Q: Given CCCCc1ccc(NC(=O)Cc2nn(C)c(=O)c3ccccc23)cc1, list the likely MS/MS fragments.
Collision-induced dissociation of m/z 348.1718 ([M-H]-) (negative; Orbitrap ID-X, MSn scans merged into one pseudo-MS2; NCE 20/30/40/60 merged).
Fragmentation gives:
	100.0320(0.04) "C8H4-"
	102.0348(0.65) "C7H4N-"
	130.0535(0.03) "C8H6N2-"
	145.0770(0.04) "C9H9N2-"
	156.0328(0.03) "C9H4N2O-"
	158.0484(0.51) "C9H6N2O-"
	173.0713(1.00) "C10H9N2O-"
	184.0276(0.14) "C10H4N2O2-"
	199.0509(0.24) "C11H7N2O2-"
	348.1706(0.05) "C21H22N3O2-"
